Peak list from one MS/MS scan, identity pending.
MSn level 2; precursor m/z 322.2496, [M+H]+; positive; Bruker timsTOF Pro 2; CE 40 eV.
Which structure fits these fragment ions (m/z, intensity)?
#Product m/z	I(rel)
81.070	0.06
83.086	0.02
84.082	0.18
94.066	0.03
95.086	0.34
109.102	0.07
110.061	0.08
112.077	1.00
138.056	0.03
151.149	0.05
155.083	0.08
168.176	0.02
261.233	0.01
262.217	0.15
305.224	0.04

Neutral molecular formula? C18H31N3O2
Molecular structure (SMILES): C1CCC2(CC1)CCC(NC(=O)C1CCN(C(N)=O)CC1)CC2
